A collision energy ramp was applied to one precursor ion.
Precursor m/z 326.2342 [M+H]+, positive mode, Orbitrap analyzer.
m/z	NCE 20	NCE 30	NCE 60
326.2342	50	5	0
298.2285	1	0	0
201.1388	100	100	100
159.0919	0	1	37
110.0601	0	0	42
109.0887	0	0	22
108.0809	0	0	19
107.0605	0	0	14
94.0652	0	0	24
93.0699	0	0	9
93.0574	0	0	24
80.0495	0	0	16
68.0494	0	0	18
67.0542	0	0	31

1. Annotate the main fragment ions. 201.1388 C13H17N2+, 159.0919 C10H11N2+, 109.0887 C7H11N+, 108.0809 C7H10N+, 107.0605 C6H7N2+, 94.0652 C6H8N+, 93.0574 C6H7N+, 80.0495 C5H6N+
2. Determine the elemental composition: C19H27N5
3. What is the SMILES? CC(C)(C)c1cn(C2CC3CCC(C2)N3Cc2ccccn2)nn1
